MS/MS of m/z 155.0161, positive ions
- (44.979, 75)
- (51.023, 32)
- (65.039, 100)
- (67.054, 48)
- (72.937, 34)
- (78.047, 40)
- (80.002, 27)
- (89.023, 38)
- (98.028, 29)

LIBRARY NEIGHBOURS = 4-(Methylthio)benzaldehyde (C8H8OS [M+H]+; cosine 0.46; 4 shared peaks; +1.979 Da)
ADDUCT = [M+H-H2O]+
FORMULA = C7H8O3S
INSTRUMENT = Orbitrap ID-X
COLLISION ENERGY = 60% (normalized)
